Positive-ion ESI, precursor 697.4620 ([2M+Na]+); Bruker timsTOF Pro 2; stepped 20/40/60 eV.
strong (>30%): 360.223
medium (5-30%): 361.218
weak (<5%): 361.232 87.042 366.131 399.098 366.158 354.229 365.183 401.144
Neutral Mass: 337.2365
Formula: C18H31N3O3
